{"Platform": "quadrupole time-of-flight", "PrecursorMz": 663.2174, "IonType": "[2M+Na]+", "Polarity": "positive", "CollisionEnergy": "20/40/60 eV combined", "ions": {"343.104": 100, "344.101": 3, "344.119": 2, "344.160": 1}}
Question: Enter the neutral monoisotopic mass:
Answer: 320.1148
Question: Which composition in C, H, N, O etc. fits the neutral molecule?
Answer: C14H16F4N2O2
